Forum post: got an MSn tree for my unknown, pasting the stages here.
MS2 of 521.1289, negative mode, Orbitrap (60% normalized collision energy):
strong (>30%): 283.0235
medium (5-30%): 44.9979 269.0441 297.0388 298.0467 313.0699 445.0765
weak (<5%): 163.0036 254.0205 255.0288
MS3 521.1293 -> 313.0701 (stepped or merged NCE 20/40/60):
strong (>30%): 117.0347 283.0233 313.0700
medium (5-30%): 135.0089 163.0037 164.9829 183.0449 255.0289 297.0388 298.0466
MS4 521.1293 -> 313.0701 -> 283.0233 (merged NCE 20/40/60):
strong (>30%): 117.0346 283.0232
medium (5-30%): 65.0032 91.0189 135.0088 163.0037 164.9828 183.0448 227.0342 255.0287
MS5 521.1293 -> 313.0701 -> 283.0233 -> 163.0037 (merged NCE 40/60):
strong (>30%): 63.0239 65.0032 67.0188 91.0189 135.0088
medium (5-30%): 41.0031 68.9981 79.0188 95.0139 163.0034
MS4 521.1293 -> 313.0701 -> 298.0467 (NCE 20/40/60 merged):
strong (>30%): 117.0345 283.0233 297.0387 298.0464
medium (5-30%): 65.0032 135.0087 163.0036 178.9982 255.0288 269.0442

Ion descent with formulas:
C24H25O13- -(C7H12O7)-> C17H13O6- -(C2H6)-> C15H7O6-
C24H25O13- -(C7H12O7)-> C17H13O6- -(CH3)-> C16H10O6-
adduct: [M+HCOO]-
formula: C23H24O11
np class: Shikimates and Phenylpropanoids / Flavonoids
smiles: OCC1OC(Oc2ccc(-c3cc(=O)c4c(O)c(OC)c(OC)cc4o3)cc2)C(O)C(O)C1O
name: Cirsimarin
